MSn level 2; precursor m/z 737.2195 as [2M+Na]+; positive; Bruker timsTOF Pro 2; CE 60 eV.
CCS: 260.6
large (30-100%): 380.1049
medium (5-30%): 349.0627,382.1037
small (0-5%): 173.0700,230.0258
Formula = C18H19N3O3S
Rdbe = 11
